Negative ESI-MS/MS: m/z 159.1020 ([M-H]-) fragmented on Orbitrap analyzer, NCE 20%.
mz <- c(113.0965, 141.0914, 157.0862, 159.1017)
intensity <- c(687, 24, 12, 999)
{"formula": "C8H16O3", "fragments": "113.0965 C7H13O-", "class": "Organic acids and derivatives > Hydroxy acids and derivatives", "name": "2-HYDROXYOCTANOIC ACID", "smiles": "CCCCCCC(O)C(=O)O"}
